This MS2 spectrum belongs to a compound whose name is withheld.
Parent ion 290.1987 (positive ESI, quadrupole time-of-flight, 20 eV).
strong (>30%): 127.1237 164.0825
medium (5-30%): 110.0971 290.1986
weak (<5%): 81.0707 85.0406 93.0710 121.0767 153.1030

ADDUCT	[M+H]+
FORMULA	C15H23N5O
SMILES	Cc1cnc(CCNC(=O)N2CC(N)C3(CCC3)C2)cn1
